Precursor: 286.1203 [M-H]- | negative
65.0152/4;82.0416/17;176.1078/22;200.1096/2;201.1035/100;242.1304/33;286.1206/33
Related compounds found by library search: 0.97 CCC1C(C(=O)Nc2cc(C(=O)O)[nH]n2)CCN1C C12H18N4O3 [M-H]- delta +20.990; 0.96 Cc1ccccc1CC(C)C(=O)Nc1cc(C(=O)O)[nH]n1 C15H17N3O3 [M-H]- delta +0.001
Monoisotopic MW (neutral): 287.1270
Formulas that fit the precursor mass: C15H17N3O3 (+2.0 ppm), C10H17F4N3O2 (+6.6 ppm), C8H14FN9O2 (+7.4 ppm); 28 CHNOPSFCl formulas within 10 ppm
Which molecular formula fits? C15H17N3O3
State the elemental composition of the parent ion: C15H16N3O3-
Structure, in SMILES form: Cc1ccccc1C(C)CC(=O)Nc1cc(C(=O)O)n[nH]1
MS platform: Bruker timsTOF Pro 2
CE: 20 eV
Collision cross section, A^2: 170.3
